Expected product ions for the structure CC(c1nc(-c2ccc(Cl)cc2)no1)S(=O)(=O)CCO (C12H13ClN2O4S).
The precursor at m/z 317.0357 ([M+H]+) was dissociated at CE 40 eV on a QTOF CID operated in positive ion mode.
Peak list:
73.0290:8 93.0011:3 110.9997:42 118.0533:12 118.9802:13 125.0035:2 126.0109:21 139.0073:3 147.0125:2 152.0138:40 153.0216:100 165.0225:4
Collision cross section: 167.9
